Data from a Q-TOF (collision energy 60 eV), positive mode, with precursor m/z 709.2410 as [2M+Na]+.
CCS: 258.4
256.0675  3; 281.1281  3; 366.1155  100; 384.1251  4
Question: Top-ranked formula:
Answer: C14H16F3N5O2
